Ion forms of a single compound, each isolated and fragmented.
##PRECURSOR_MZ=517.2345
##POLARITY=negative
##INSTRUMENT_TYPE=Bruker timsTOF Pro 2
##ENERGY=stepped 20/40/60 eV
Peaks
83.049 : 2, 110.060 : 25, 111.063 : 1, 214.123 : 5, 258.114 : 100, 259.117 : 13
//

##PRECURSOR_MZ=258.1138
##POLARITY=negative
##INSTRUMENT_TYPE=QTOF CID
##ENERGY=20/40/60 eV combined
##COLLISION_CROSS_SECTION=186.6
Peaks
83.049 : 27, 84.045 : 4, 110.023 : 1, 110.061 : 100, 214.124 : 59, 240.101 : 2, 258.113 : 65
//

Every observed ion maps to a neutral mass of 259.1209 from 517.2345 as [2M-H]-; 259.1211 from 258.1138 as [M-H]-.
formula	C15H17NO3
fragments	from the [M-H]- precursor, 214.124 C14H16NO-, 110.061 C6H8NO-, 84.045 C4H6NO-, 83.049 C5H7O-
smiles	O=C(O)C1CC1C(=O)NC1CC(c2ccccc2)C1
name	2-[(3-phenylcyclobutyl)carbamoyl]cyclopropane-1-carboxylic acid
